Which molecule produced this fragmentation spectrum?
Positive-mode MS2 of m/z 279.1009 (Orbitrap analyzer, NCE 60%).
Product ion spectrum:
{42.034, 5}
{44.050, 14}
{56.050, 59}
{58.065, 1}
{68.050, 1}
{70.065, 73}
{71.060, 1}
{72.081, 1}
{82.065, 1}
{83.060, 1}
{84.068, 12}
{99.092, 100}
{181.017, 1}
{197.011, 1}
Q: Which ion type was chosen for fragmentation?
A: [M+H]+
Q: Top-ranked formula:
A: C13H15ClN4O
Q: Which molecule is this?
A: 6-chloro-2-[(piperazin-1-yl)methyl]-3,4-dihydroquinazolin-4-one
Q: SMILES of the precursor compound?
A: O=c1nc(CN2CCNCC2)[nH]c2ccc(Cl)cc12
